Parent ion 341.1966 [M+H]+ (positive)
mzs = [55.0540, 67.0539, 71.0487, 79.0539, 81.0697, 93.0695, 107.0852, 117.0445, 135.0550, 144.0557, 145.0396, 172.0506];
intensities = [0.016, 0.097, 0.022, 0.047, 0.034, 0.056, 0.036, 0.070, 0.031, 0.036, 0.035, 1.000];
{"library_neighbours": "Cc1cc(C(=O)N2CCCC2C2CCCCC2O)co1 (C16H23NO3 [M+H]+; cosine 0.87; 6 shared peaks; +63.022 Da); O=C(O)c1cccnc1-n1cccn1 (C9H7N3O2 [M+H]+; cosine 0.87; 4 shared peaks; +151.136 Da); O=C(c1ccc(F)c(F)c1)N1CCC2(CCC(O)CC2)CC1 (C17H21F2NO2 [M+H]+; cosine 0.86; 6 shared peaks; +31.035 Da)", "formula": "C19H24N4O2", "fragments": "172.0506 C9H6N3O+; 117.0445 C7H5N2+; 67.0539 C5H7+", "rdbe": "10", "smiles": "O=C(NC1CCOC2(CCCCC2)C1)c1cccnc1-n1cccn1", "instrument": "Orbitrap ID-X", "collision_energy": "60% (normalized)"}
